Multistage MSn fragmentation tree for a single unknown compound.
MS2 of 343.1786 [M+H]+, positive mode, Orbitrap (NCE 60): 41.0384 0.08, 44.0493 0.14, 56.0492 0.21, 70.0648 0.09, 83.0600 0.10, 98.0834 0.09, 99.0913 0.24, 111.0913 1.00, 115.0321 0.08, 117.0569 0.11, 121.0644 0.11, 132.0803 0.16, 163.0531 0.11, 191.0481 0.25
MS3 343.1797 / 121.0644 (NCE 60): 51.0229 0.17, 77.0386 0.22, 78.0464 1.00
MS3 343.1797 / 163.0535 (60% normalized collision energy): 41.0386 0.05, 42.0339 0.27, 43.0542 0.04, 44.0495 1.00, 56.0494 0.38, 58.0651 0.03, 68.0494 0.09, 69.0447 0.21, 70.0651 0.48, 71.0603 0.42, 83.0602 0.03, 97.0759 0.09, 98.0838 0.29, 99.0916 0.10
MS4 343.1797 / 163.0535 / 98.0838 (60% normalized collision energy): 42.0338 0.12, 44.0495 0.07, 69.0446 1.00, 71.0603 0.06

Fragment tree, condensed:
C15H27N4O3S+, minus C7H18N4O2S gives C8H9O+
C15H27N4O3S+, minus C10H16N2O gives C5H11N2O2S+, minus HO2S gives C5H10N2+
Formula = C15H26N4O3S
Smiles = C1CN(S(=O)(=O)c2cn(CC)c(C)n2)CCCN1C(=O)C(C)C
